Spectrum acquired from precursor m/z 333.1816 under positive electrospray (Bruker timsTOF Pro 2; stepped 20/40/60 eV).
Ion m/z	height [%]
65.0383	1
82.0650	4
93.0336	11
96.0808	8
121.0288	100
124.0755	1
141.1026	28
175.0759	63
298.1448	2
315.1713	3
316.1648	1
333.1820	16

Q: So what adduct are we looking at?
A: [M+H]+
Q: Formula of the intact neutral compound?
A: C18H24N2O4
Q: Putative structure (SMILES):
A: NC(=O)CC1(O)CCCN(C(=O)c2ccc(OC3CCC3)cc2)C1
